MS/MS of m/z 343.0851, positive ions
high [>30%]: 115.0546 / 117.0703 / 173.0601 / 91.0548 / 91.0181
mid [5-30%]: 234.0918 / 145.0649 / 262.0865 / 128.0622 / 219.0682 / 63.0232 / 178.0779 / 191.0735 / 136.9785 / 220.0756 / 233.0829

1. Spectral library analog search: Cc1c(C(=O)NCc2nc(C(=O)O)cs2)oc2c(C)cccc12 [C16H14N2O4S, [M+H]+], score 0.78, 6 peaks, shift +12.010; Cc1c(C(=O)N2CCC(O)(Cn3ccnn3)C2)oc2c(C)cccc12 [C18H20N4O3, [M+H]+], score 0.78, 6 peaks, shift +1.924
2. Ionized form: [M+H]+
3. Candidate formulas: C17H7FN8 (+0.2 ppm), C18H15ClN2O3 (+2.1 ppm), C13H16Cl2N6O (+4.6 ppm), C13H12F6N2O2 (-7.2 ppm), C8H19ClN8OS2 (-9.8 ppm); 106 CHNOPSFCl formulas within 10 ppm
4. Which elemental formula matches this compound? C18H15ClN2O3
5. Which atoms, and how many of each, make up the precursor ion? C18H16ClN2O3+
6. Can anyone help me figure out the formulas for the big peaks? 262.0865 C17H12NO2+, 234.0918 C16H12NO+, 173.0601 C11H9O2+, 145.0649 C10H9O+, 136.9785 C7H2ClO+, 128.0622 C10H8+, 117.0703 C9H9+, 115.0546 C9H7+
7. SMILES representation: Cc1c(C(=O)Nc2cc(C(N)=O)ccc2Cl)oc2c(C)cccc12
8. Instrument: Bruker timsTOF Pro 2
9. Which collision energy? 60 eV
10. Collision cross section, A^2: 185.0
